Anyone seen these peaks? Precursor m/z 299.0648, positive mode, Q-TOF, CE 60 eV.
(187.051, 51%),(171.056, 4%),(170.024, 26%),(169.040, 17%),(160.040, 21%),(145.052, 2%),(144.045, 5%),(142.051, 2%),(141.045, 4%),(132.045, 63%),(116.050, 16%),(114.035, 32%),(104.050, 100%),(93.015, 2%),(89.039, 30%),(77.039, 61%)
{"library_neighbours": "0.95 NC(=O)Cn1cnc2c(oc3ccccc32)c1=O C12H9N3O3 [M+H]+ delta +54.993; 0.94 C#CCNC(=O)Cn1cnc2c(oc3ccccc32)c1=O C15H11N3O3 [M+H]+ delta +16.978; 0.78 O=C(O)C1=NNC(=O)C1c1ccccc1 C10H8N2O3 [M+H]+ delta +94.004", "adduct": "[M+H]+", "candidate_formulas": "C13H9F3N2O3 (+3.3 ppm), C11H14N4O2S2 (+5.7 ppm), C21H11Cl (+8.7 ppm), C13H12ClF5 (+9.2 ppm); 60 CHNOPSFCl formulas within 10 ppm", "formula": "C13H9F3N2O3", "precursor_ion": "C13H10F3N2O3+", "smiles": "O=c1c2oc3ccccc3c2ncn1CC(O)C(F)(F)F"}
